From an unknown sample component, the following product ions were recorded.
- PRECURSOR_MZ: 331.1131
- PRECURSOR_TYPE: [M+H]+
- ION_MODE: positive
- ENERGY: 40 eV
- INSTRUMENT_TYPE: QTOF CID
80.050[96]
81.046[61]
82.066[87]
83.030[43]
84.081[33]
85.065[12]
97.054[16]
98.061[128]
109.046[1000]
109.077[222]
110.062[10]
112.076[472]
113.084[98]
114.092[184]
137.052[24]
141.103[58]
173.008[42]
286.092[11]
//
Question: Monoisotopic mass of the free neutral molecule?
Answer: 330.1050
Question: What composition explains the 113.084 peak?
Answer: C6H11NO+
Question: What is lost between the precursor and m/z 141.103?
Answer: C7H7FO3S
Question: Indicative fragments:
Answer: 109.046 = fluorobenzyl
Question: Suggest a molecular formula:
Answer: C14H19FN2O4S
Question: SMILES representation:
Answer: COCC1(C(N)=O)CCCN1S(=O)(=O)c1cc(F)ccc1C
